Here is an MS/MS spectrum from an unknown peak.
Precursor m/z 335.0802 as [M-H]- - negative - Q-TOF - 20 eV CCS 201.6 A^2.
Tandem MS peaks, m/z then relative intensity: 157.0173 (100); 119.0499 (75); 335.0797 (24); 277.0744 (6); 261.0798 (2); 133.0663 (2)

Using [M-H]-, the arithmetic 335.0802 + 1.0073 gives 336.0875 Da for M.
96 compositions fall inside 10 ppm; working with C16H17ClN2O4 (-0.6 ppm; RDBE 9).
Which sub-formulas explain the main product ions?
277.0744 C14H14ClN2O2-, loss of C2H2O2
157.0173 C6H6ClN2O-, loss of C10H10O3
119.0499 C8H7O-, loss of C8H9ClN2O3
Putative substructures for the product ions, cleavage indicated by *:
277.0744 *Oc1ccc(C(C)NC(=O)c2cc(Cl)cn2C)cc1
157.0173 *NC(=O)c1cc(Cl)cn1C
119.0499 *Oc1ccc(C(*)C)cc1
Verdict: CC(NC(=O)c1cc(Cl)cn1C)c1ccc(OCC(=O)O)cc1 (formula C16H17ClN2O4).
